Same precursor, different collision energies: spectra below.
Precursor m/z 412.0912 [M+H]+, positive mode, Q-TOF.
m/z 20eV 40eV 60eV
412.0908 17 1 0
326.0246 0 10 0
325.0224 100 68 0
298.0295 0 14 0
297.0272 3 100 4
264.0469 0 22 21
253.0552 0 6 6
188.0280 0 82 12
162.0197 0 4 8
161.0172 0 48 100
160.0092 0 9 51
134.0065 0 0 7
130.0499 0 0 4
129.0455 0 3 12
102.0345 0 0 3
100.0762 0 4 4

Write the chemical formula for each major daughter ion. 325.0224 C15H9N4OS2+; 297.0272 C14H9N4S2+
What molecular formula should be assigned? C19H17N5O2S2
Suggested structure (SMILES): C1CN(C(=O)CSc2nc3ccccc3c3nc(-c4cccs4)nn23)CCO1
